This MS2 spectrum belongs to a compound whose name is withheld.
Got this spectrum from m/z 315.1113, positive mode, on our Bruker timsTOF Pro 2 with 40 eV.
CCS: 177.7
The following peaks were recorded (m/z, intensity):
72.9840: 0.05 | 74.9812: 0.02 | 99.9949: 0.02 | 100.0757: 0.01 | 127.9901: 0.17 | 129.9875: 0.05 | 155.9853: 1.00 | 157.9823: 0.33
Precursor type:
[M+H]+
Neutral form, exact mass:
314.1033
Assign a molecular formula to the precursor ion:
C14H20ClN2O4+
Key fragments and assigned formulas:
155.9853 C6H3ClNO2+; 127.9901 C5H3ClNO+
What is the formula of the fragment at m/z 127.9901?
C5H3ClNO+
Which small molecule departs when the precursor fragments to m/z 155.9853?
C8H17NO2
From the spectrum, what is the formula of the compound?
C14H19ClN2O4
Unsaturation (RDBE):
6
List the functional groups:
ester; amide; methoxy; pyridine; aryl chloride
Identify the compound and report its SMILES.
COC(=O)CCCNC(=O)c1cnc(OC(C)C)c(Cl)c1
